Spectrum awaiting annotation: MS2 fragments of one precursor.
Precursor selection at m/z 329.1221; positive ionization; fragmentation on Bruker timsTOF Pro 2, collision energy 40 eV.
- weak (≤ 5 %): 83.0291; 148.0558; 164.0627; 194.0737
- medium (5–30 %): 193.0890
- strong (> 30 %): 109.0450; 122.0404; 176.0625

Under [M+H]+, neutral M equals 329.1221 - 1.0073 = 328.1148 Da.
Taking C17H14F2N4O from the 60 candidates at 10 ppm (+3.8 ppm error, RDBE 12).
Subformula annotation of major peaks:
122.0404 C7H5FN+, loss of C10H10FN3O
109.0450 C7H6F+, loss of C10H9FN4O; fluorobenzyl
Annotation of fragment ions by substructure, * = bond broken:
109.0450 *Cc1ccc(F)cc1
Formula C17H14F2N4O - structure O=C(Cc1ccc(F)cc1)NCc1nc(-c2ccc(F)cc2)n[nH]1.
